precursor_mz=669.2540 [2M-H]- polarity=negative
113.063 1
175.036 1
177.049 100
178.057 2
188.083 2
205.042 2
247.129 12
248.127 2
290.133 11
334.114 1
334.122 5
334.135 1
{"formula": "C16H21N3O3S", "precursor_ion": "C32H41N6O6S2-", "smiles": "CCCC(C)(NC(=O)c1sc2nc(C)nc(C)c2c1C)C(=O)O", "instrument": "Bruker timsTOF Pro 2", "collision_energy": "60 eV", "ccs": "252.4"}
